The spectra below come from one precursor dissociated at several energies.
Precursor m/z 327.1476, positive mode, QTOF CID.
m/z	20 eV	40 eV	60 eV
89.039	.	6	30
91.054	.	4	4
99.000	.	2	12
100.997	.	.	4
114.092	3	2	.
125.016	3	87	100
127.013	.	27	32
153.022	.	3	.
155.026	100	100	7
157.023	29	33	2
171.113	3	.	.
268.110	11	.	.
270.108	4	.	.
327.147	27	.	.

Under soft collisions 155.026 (C8H8ClO+) leads; under hard collisions 125.016 (C7H6Cl+) leads.
Adduct	[M+H]+
Fragments	268.110 C14H19ClNO2+; 155.026 C8H8ClO+; 125.016 C7H6Cl+; 99.000 C5H4Cl+; 89.039 C7H5+
Formula	C16H23ClN2O3
Smiles	CNC(=O)C1(COC)CCCN1Cc1ccc(Cl)cc1OC
